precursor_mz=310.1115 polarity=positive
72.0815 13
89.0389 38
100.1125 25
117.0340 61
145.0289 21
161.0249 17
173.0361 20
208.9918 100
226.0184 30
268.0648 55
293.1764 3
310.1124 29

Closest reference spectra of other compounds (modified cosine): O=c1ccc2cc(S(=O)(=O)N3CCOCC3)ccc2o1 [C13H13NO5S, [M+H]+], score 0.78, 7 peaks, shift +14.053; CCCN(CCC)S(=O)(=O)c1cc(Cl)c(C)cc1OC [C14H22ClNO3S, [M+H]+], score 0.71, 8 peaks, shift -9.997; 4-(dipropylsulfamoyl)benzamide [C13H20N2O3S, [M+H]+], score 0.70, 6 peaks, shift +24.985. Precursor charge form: [M+H]+. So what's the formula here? C15H19NO4S. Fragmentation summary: 268.0648 C12H14NO4S+, 208.9918 C9H5O4S+, 117.0340 C8H5O+. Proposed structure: CCCN(CCC)S(=O)(=O)c1ccc2oc(=O)ccc2c1. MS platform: Bruker timsTOF Pro 2. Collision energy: stepped 20/40/60 eV. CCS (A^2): 168.6.
